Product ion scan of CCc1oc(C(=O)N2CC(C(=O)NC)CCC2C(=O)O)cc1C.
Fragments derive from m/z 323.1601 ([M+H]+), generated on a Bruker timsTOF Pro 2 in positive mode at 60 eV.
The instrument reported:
137.0605 <1000> = C8H9O2+
81.0708 <242> = C6H9+
79.0551 <214> = C6H7+
122.0368 <86> = C7H6O2+
77.0394 <75> = C6H5+
82.0663 <62> = C5H8N+
94.0420 <50> = C6H6O+
66.0473 <38> = C5H6+
110.0606 <38> = C6H8NO+
65.0395 <23> = C5H5+
